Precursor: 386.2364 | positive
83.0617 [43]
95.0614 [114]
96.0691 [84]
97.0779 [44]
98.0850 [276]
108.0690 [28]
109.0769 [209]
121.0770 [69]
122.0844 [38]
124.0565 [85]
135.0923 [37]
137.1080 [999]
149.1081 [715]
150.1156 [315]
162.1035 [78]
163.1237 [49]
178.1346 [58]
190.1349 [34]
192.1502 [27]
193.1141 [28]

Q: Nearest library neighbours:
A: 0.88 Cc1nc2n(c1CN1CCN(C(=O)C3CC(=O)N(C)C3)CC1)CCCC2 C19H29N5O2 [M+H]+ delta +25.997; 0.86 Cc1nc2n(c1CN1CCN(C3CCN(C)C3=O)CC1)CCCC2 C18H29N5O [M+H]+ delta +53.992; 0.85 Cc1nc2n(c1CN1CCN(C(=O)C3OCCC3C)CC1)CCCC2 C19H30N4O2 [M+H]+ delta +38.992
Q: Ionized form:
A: [M+H]+
Q: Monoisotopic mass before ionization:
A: 385.2278
Q: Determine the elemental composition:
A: C21H28FN5O
Q: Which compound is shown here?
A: 2-(4-fluorophenyl)-2-[4-({2-methyl-5H,6H,7H,8H-imidazo[1,2-a]pyridin-3-yl}methyl)piperazin-1-yl]acetamide
Q: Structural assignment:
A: Cc1nc2n(c1CN1CCN(C(C(N)=O)c3ccc(F)cc3)CC1)CCCC2
Q: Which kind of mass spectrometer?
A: Bruker timsTOF Pro 2
Q: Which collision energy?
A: 60 eV
